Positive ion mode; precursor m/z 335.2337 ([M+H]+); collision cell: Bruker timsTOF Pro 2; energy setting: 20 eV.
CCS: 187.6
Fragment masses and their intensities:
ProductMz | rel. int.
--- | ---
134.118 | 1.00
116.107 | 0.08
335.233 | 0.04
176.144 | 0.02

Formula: C19H30N2O3
Fragments: 134.118 C6H16NO2+; 116.107 C6H14NO+
Smiles: CC(O)CN(C(=O)NC1CCC(c2ccccc2)CC1)C(C)CO
Name: 3-(1-hydroxypropan-2-yl)-3-(2-hydroxypropyl)-1-(4-phenylcyclohexyl)urea
